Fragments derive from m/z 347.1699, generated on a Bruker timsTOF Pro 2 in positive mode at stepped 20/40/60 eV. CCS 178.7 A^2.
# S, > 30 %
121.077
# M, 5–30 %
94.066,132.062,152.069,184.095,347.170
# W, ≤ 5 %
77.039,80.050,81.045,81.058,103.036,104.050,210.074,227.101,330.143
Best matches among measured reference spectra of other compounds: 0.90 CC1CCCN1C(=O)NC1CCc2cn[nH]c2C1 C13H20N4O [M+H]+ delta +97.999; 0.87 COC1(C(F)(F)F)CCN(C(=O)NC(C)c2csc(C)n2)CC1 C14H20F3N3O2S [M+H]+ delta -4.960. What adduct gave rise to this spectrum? [M+H]+. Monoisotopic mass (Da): 346.1617. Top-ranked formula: C15H21F3N4O2. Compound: 4-methoxy-N-(4,5,6,7-tetrahydro-1H-indazol-7-yl)-4-(trifluoromethyl)piperidine-1-carboxamide. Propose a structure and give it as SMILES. COC1(C(F)(F)F)CCN(C(=O)NC2CCCc3cn[nH]c32)CC1.
